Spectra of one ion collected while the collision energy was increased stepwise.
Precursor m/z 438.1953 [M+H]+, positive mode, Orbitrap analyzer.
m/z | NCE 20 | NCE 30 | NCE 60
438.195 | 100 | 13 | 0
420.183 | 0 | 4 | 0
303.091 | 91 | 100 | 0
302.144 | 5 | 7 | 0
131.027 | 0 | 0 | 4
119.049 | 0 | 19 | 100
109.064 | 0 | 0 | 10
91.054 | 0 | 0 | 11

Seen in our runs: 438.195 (C23H28N5O2S+) tops the low-energy scan, 119.049 (C8H7O+) tops the high-energy scan.
Q: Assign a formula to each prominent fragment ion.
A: 303.091 C14H15N4O2S+, 119.049 C8H7O+, 91.054 C7H7+
Q: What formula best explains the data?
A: C23H27N5O2S
Q: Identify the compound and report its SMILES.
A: CCc1cccc(C)c1NC(=O)CSc1nnc(CNC(=O)c2cccc(C)c2)n1C
